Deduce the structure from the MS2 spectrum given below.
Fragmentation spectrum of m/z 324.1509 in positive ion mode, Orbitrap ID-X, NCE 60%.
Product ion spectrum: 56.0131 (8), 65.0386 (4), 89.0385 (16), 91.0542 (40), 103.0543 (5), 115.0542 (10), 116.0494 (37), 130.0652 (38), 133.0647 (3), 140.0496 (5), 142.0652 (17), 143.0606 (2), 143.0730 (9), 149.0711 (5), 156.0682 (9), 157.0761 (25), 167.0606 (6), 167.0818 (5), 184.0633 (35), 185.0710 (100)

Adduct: [M+H]+
Neutral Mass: 323.1434
Precursor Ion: C19H19FN3O+
Fragments: 185.0710 C11H9N2O+; 184.0633 C11H8N2O+; 157.0761 C10H9N2+; 130.0652 C9H8N+; 116.0494 C8H6N+; 115.0542 C9H7+; 91.0542 C7H7+; 89.0385 C7H5+
Diagnostic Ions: 91.0542 = benzyl/tropylium
Formula: C19H18FN3O
Rdbe: 12
Class: Organooxygen compounds / Ethers
Groups: secondary amine; benzene ring; pyrimidine; aryl fluoride
Smiles: Fc1ccccc1CCNCc1cccc(Oc2ncccn2)c1
